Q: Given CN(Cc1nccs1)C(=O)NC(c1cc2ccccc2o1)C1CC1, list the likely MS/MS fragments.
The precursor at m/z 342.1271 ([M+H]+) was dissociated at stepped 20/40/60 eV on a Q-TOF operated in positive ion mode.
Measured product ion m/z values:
115.0558 : 10
127.0542 : 16
128.0625 : 100
131.0508 : 11
135.0804 : 14
135.0842 : 20
141.0697 : 7
143.0861 : 99
152.0615 : 20
171.0802 : 68
171.0864 : 16
298.1404 : 8
342.1284 : 12
CCS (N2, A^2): 173.8
